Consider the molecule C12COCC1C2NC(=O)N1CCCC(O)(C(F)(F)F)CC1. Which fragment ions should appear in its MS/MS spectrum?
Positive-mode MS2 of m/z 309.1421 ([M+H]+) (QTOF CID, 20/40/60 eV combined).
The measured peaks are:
- > 30 %: 210.0744
- 5–30 %: 88.0402, 100.0765, 109.0456, 127.0361, 129.0517, 146.0783, 149.0579, 166.0847
- ≤ 5 %: 77.0396, 85.0456, 97.0455, 103.0362, 126.0722, 192.0636, 309.1430
